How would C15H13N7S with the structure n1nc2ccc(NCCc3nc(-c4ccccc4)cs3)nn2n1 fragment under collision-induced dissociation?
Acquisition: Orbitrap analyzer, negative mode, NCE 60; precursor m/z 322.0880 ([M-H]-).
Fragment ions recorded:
+++ (>30%):
78.0220, 174.0380 [C10H8NS-]
++ (5-30%):
57.9753, 70.9957, 117.0455, 133.0112, 173.0299 [C10H7NS-]
